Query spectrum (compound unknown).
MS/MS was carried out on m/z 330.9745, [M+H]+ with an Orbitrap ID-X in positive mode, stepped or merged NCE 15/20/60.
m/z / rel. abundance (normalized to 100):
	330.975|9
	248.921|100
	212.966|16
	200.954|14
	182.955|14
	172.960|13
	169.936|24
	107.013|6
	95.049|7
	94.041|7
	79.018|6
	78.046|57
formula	C11H11BrN2O3S
smiles	COc1cc(S(=O)(=O)n2ccc(C)n2)ccc1Br
